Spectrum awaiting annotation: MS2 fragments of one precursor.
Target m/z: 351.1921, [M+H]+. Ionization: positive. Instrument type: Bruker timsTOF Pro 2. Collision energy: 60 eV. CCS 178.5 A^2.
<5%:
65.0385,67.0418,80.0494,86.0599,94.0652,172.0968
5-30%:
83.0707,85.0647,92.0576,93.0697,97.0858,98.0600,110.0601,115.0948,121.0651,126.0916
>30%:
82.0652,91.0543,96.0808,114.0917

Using [M+H]+, the arithmetic 351.1921 - 1.0073 gives 350.1848 Da for M.
Tolerance 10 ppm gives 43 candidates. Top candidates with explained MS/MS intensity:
C11H26N8O3S -0.1 ppm, 93%
C18H26N2O5 +1.9 ppm, 93%
C12H27N6O4P +4.8 ppm, 93%
C11H23FN8O4 +6.3 ppm, 93%
C13H24F2N6O3 -8.5 ppm, 93%
Result: C18H26N2O5 (+1.9 ppm, RDBE 7). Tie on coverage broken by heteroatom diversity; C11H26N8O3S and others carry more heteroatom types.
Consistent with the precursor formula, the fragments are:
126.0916 C7H12NO+, loss of C11H15NO4
114.0917 C6H12NO+, loss of C12H15NO4
96.0808 C6H10N+, loss of C12H17NO5
91.0543 C7H7+, loss of C11H20N2O5; benzyl/tropylium
82.0652 C5H8N+, loss of C13H19NO5
Fragments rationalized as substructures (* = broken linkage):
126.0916 *CN1CCCC1(*)COC
114.0917 *N1CCCC1(*)COC
91.0543 *Cc1ccccc1*
The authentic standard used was 2-(methoxymethyl)-1-({[(2-methoxyphenyl)methyl](methyl)carbamoyl}methyl)pyrrolidine-2-carboxylic acid, C18H26N2O5, SMILES O(C)CC1(C(=O)O)CCCN1CC(=O)N(C)Cc1ccccc1OC.
